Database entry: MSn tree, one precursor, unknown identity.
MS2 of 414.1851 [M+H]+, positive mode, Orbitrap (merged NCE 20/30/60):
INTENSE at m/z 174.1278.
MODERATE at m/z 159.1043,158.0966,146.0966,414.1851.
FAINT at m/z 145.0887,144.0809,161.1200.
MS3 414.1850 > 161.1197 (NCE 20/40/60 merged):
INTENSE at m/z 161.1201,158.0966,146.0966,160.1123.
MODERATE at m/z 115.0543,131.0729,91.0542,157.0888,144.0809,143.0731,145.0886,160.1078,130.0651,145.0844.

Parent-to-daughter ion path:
C22H28N3O3S+ -(C11H13N2O3S)-> C11H15N+
FORMULA	C22H27N3O3S
SMILES	Cc1cc(C)c2c(c1)N(CC(=O)N1c3ccc(S(N)(=O)=O)cc3CC1C)CCC2
